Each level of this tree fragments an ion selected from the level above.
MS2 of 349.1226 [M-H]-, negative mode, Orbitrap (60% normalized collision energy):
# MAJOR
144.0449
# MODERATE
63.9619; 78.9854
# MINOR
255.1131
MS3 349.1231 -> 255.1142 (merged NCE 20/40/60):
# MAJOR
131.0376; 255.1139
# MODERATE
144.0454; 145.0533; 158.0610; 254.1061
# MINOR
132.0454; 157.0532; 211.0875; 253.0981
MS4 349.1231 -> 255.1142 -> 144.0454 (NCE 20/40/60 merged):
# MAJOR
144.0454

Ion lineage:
C17H21N2O4S- -(C2H6O2S)-> C15H15N2O2- -(C6H9NO)-> C9H6NO-
What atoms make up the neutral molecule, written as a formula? C17H22N2O4S. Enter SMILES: COc1ccc2[nH]cc(CC(=O)N3CCC(CS(C)(=O)=O)C3)c2c1.
